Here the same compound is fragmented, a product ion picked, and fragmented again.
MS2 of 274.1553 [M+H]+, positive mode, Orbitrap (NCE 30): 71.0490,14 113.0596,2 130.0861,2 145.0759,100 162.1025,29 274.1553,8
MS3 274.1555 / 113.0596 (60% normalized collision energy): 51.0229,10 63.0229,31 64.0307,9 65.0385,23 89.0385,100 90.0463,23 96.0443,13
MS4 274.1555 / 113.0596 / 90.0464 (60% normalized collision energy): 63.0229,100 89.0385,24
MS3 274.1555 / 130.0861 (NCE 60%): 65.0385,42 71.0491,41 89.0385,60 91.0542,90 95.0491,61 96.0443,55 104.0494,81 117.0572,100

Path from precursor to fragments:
C15H20N3O2+, minus C9H11N3 gives C6H9O2+
C15H20N3O2+, minus C9H8N2 gives C6H12NO2+
Question: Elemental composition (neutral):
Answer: C15H19N3O2
Question: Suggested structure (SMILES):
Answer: O=C(CC1CCCO1)NCCc1c[nH]c2ncccc12
